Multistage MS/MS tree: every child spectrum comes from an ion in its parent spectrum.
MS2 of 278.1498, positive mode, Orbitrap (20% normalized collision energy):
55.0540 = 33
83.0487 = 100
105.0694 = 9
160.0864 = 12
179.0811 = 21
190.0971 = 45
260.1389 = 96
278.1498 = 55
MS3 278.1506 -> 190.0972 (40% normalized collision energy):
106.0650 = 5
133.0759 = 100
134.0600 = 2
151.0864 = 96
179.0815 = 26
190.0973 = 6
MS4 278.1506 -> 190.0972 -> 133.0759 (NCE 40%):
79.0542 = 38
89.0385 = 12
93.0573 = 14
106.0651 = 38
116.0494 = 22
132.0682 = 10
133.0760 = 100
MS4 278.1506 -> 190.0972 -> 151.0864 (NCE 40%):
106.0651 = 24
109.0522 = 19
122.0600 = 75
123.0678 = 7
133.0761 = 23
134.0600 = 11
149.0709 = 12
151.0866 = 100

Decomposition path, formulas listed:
C14H20N3O3+ -(C4H8O2)-> C10H12N3O+ -(C2H3NO)-> C8H9N2+
C14H20N3O3+ -(C4H8O2)-> C10H12N3O+ -(C2HN)-> C8H11N2O+
Question: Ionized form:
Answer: [M+H]+
Question: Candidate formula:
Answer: C14H19N3O3
Question: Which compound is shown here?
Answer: 2-{[(5,6,7,8-tetrahydro-1,7-naphthyridin-2-yl)formamido]methyl}butanoic acid
Question: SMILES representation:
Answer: CCC(CNC(=O)c1ccc2c(n1)CNCC2)C(=O)O
